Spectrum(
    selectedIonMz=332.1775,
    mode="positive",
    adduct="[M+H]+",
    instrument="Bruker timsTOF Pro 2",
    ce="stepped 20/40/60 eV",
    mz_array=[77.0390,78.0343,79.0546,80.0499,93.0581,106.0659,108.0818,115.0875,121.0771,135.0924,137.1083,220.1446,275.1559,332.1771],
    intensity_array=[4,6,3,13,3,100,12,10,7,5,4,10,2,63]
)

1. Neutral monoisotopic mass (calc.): 331.1696
2. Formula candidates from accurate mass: C12H28Cl2FN5 (-1.1 ppm), C18H22FN3O2 (+1.9 ppm), C17H27ClFNO2 (-3.7 ppm), C11H27F2N5S2 (+7.9 ppm); 37 CHNOPSFCl formulas within 10 ppm
3. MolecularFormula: C18H22FN3O2
4. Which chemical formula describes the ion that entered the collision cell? C18H23FN3O2+
5. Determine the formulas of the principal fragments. 220.1446 C12H18N3O+, 115.0875 C5H11N2O+, 80.0499 C5H6N+, 78.0343 C5H4N+, 77.0390 C6H5+
6. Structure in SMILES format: CC(CNC(=O)N(C)C(C)c1cccnc1)Oc1cccc(F)c1
